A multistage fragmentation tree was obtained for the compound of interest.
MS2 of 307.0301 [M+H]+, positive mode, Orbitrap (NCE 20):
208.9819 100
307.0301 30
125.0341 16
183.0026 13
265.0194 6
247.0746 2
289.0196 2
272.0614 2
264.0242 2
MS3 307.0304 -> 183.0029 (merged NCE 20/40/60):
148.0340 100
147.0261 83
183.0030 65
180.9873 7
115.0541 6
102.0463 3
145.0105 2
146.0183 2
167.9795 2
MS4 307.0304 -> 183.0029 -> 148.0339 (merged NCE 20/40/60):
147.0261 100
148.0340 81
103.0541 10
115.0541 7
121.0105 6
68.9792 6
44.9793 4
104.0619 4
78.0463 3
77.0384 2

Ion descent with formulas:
C14H12ClN2O2S+ -(C5H4N2O2)-> C9H8ClS+ -(Cl)-> C9H8S+
What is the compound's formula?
C14H11ClN2O2S
Proposed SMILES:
Cc1ccc2c(Cl)c(C(=O)Nc3cc(C)on3)sc2c1
